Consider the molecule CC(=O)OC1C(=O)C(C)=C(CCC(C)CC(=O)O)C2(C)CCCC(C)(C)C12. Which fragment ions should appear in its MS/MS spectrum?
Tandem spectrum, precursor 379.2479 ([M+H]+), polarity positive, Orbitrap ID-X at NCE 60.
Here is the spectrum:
high (>30%):
55.0541 67.0540 69.0696 81.0697 83.0853 91.0541 93.0697 95.0854 105.0697 107.0854 109.1011 119.0854 121.1011 133.1012 135.0805 145.1013 147.1169 149.0962 161.0963 175.1122
